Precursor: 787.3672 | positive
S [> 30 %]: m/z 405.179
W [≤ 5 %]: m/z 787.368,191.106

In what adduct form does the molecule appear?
[2M+Na]+
Formula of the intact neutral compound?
C22H26N2O4
Candidate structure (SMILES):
CC(C)C(NC(=O)N1CCc2ccc(O)cc2C1)c1ccc2c(c1)OCCO2
MS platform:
Bruker timsTOF Pro 2
CE:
stepped 20/40/60 eV
CCS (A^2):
271.7
